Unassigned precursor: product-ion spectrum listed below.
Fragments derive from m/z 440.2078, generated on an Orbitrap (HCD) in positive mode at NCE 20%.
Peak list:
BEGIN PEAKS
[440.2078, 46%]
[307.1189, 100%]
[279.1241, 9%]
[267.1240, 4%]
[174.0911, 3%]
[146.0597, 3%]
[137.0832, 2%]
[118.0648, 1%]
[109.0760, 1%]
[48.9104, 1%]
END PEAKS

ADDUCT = [M+H]+
PRECURSOR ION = C26H26N5O2+
FRAGMENTS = 307.1189 C17H15N4O2+; 279.1241 C16H15N4O+; 267.1240 C15H15N4O+; 146.0597 C9H8NO+
FORMULA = C26H25N5O2
RDBE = 17
GROUPS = amide; benzene ring; pyrazole; pyrimidine
SMILES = Cc1cc(C)n(-c2nc(-c3ccccc3)cc(=O)n2CC(=O)N2CCCc3ccccc32)n1
